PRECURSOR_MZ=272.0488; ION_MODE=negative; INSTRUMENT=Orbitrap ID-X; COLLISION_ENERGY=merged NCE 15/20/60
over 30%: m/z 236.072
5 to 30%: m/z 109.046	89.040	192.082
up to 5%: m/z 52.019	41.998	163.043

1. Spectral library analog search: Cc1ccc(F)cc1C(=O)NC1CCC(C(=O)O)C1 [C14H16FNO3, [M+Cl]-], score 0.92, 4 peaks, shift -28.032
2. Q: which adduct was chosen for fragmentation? [M+Cl]-
3. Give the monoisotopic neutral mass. 237.0801
4. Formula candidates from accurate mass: C8H11N7S (-1.1 ppm), C12H12FNO3 (-3.0 ppm), C7H15N3O4S (+4.5 ppm); 9 CHNOPSFCl formulas within 5 ppm
5. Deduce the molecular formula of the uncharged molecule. C12H12FNO3
6. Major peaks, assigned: 236.072 C12H11FNO3-, 192.082 C11H11FNO-, 109.046 C7H6F-, 89.040 C7H5-
7. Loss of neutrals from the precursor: ClH (hydrogen chloride) to 236.072
8. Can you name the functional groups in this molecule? carboxylic acid; amide; benzene ring; aryl fluoride
9. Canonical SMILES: Cc1cc(F)cc(C(=O)NC2(C(=O)O)CC2)c1
